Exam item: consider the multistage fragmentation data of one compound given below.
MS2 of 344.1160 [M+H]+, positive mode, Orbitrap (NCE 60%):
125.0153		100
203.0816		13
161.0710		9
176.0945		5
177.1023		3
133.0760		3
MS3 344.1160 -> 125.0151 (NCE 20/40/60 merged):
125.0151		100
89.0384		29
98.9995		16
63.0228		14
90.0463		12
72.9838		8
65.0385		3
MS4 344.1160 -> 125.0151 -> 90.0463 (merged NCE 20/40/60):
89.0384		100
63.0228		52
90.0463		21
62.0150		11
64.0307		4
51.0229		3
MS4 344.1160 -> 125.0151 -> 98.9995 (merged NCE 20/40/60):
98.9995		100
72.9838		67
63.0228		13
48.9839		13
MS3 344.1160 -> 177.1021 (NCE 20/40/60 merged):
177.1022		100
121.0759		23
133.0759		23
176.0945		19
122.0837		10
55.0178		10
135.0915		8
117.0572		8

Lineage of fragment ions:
C18H19ClN3O2+ -(C11H13N3O2)-> C7H6Cl+ -(Cl)-> C7H6+
C18H19ClN3O2+ -(C11H13N3O2)-> C7H6Cl+ -(C2H2)-> C5H4Cl+
C18H19ClN3O2+ -(C8H6ClNO)-> C10H13N2O+
FORMULA: C18H18ClN3O2
SMILES: CN1C(=O)CCc2cc(NC(=O)NCc3ccc(Cl)cc3)ccc21
